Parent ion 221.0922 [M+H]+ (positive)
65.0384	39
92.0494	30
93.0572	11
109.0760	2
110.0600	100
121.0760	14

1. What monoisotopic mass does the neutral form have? 220.0848
2. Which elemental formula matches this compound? C11H12N2O3
3. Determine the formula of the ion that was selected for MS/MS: C11H13N2O3+
4. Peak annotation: 121.0760 C7H9N2+; 110.0600 C6H8NO+; 93.0572 C6H7N+; 92.0494 C6H6N+
5. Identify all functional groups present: carboxylic acid; lactam; pyridine
6. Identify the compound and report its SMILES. O=C(O)C1CC(=O)N(Cc2ccccn2)C1
7. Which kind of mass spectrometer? Orbitrap ID-X
8. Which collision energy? NCE 60%
